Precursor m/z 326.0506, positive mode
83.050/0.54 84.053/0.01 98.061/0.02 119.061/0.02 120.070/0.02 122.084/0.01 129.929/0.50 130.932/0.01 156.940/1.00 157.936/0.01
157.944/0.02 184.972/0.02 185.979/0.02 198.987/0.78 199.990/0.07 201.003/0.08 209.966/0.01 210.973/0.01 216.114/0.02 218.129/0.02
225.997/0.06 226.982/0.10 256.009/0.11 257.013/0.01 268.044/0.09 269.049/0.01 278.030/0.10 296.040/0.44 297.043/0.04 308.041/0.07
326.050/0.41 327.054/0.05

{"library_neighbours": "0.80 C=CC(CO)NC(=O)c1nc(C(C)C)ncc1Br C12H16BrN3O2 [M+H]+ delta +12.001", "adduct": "[M+H]+", "formula": "C13H16BrN3O2", "smiles": "CC(C)c1ncc(Br)c(C(=O)NC2C3COCC32)n1", "instrument": "Bruker timsTOF Pro 2", "collision_energy": "20/40/60 eV combined", "ccs": "168.6"}
